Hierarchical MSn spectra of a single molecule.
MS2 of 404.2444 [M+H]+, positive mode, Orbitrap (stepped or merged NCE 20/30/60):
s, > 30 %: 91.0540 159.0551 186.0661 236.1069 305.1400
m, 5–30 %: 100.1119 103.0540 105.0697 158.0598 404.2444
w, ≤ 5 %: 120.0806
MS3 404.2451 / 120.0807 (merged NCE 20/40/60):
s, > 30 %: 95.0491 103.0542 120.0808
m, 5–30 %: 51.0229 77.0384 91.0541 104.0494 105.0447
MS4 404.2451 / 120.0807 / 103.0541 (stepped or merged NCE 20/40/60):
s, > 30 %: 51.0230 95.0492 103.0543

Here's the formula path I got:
C24H30N5O+, minus C16H20N4O gives C8H10N+, minus H3N gives C8H7+
{"formula": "C24H29N5O", "smiles": "CC1CCN(C(CNC(=O)c2ccccc2Cn2cncn2)c2ccccc2)CC1"}
